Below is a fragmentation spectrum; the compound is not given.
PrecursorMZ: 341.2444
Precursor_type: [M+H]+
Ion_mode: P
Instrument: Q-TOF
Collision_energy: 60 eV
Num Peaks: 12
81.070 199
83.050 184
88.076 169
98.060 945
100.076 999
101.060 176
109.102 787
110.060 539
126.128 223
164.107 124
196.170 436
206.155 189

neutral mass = 340.2362
precursor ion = C18H33N2O4+
diagnostic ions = 100.076 = methylene-morpholinium
formula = C18H32N2O4
groups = amide; alcohol; tertiary amine; morpholine
smiles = O=C(NCC1(CN2CCOCC2)CCCCC1)C1(O)CCOCC1
